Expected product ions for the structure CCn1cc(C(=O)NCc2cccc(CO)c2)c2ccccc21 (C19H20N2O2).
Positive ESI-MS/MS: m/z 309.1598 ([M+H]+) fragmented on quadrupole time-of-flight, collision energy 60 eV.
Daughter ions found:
# Ion m/z	Height
77.0389	1.00
89.0391	0.12
91.0546	0.79
103.0546	0.18
116.0498	0.58
118.0649	0.12
121.0654	0.63
129.0574	0.14
130.0658	0.15
144.0451	0.68
144.0808	0.09
157.0528	0.09
172.0765	0.35
204.0807	0.23
217.0887	0.13
218.0965	0.16
